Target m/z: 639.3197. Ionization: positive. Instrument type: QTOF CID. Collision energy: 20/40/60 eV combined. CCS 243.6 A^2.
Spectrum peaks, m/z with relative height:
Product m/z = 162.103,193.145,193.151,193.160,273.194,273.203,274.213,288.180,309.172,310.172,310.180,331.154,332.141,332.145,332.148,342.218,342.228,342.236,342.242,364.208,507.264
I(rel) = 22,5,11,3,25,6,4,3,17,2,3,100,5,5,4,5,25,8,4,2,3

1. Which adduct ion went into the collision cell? [2M+Na]+
2. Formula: C18H20N4O
3. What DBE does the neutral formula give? 11
4. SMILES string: Cc1ncc2c(n1)CN(CC(=O)N1CCc3ccccc31)CC2
